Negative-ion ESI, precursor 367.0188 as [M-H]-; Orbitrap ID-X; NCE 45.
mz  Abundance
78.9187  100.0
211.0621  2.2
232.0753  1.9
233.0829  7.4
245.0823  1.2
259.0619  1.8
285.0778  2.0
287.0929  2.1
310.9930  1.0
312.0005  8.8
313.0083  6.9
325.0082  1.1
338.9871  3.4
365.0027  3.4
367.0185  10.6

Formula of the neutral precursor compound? C17H13BrN4O
From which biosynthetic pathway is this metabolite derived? Alkaloids / Anthranilic acid alkaloids
Inferred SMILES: C=CC(=O)Nc1ccc2ncnc(Nc3cccc(Br)c3)c2c1
